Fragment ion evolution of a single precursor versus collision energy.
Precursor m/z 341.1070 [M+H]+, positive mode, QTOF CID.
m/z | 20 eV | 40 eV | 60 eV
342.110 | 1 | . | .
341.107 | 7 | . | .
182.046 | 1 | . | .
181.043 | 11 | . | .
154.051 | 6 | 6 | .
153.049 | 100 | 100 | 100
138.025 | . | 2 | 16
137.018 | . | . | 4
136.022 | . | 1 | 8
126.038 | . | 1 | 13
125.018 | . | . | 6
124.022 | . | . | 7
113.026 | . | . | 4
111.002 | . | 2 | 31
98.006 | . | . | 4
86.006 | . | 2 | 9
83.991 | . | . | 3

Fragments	153.049 C7H9N2S+, 138.025 C6H6N2S+, 126.038 C6H8NS+, 111.002 C4H3N2S+
Formula	C17H16N4O2S
Name	3-(2,3-dihydro-1-benzofuran-5-yl)-5-[1-(1,3-thiazol-2-yl)pyrrolidin-2-yl]-1,2,4-oxadiazole
Smiles	c1csc(N2CCCC2c2nc(-c3ccc4c(c3)CCO4)no2)n1
